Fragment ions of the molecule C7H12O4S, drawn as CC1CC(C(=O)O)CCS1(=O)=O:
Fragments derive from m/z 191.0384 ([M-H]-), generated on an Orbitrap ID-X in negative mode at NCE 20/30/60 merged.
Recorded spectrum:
m/z (Th)	norm. int.	ion
44.9980	21	CHO2-
63.9619	1000	O2S-
64.9697	26	HO2S-
78.9854	289	CH3O2S-
93.0011	251	C2H5O2S-
127.0760	762	C7H11O2-
191.0379	953	C7H11O4S-
